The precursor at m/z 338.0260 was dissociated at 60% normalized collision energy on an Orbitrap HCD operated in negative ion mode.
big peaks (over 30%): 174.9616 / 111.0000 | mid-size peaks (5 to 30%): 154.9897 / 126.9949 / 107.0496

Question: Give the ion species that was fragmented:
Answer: [M-H]-
Question: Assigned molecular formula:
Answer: C15H14ClNO4S
Question: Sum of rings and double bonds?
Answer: 9
Question: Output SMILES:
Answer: O=C(CNS(=O)(=O)c1ccc(Cl)cc1)OCc1ccccc1
